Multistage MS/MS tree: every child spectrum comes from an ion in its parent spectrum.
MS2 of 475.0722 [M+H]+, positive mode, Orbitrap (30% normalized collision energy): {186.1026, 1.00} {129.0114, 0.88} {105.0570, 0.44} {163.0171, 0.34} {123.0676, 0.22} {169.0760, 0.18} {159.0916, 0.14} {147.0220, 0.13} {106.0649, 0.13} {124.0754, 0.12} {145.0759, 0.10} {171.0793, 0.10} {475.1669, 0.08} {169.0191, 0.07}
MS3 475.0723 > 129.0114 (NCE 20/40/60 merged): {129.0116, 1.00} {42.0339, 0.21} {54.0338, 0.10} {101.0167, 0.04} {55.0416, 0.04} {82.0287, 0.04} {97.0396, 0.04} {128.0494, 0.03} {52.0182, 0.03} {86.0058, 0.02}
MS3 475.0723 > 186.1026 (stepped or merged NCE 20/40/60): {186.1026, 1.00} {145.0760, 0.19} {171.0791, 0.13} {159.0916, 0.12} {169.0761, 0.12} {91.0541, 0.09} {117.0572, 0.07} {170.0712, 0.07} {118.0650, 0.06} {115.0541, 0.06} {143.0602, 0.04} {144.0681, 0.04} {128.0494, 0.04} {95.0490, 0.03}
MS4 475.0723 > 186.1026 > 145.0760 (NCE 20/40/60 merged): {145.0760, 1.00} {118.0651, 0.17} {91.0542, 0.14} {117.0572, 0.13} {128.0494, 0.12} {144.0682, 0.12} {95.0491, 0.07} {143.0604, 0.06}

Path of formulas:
C18H18F3N4O4S2+ -(C14H13F3N2O3S)-> C4H5N2OS+
What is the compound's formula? C18H17F3N4O4S2
What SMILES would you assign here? Cc1ccc(NS(=O)(=O)c2ccn(C)n2)cc1S(=O)(=O)Nc1cccc(C(F)(F)F)c1
